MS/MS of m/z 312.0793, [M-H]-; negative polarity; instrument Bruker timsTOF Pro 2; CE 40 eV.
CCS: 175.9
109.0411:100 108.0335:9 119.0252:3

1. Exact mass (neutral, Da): 313.0863
2. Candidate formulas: C16H12FN3O3 (+1.0 ppm), C10H17ClFN3O5 (+8.0 ppm), C10H21Cl2N5S (-9.2 ppm); 54 CHNOPSFCl formulas within 10 ppm
3. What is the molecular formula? C16H12FN3O3
4. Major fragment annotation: 109.0411 C5H5N2O-, 108.0335 C5H4N2O-
5. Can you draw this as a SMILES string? O=C(Cc1coc(-c2ccc(F)cc2)n1)Nc1cnccc1O
